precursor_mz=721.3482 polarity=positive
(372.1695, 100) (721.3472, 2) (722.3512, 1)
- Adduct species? [2M+Na]+
- Which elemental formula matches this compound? C21H23N3O2
- Which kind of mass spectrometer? Bruker timsTOF Pro 2
- Energy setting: stepped 20/40 eV
- CCS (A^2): 257.3
